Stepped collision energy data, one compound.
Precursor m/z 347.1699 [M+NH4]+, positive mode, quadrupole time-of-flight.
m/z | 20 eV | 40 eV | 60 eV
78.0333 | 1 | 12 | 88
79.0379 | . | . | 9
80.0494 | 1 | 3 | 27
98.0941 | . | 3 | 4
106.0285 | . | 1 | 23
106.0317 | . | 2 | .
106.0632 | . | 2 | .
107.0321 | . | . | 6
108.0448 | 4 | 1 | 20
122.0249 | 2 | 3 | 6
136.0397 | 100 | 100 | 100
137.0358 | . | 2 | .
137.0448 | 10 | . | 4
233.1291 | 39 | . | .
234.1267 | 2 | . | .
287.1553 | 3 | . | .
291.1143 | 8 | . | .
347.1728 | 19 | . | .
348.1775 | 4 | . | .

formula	C15H18F3N3O2
smiles	CNC(=O)c1cc(C)ccc1NC1CCN(CC(F)(F)F)C1=O
